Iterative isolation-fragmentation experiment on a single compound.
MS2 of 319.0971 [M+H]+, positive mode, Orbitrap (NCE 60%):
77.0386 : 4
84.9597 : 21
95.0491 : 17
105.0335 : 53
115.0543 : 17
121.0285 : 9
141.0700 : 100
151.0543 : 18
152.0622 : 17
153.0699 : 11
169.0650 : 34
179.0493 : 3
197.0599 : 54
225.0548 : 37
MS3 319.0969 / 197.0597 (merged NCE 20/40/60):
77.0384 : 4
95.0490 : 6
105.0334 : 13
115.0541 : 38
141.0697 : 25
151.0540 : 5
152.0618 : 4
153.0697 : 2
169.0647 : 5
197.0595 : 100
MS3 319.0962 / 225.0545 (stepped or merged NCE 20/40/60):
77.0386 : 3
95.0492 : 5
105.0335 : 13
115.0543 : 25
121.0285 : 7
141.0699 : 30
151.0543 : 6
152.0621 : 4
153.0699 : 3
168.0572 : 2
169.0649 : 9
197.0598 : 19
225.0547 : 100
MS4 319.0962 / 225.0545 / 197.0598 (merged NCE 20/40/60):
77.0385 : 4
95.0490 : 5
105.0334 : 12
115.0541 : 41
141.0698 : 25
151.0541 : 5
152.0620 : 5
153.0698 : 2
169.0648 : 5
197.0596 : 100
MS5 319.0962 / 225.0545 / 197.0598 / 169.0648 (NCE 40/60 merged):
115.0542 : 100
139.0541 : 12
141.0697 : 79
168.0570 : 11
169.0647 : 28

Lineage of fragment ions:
C20H15O4+, minus C7H6O2 gives C13H9O2+
C20H15O4+, minus C6H6O gives C14H9O3+, minus CO gives C13H9O2+, minus CO gives C12H9O+
formula: C20H14O4
class: Benzofurans / Benzofuranones
name: phenolphthalein
smiles: O=C1OC(c2ccc(O)cc2)(c2ccc(O)cc2)c2ccccc21
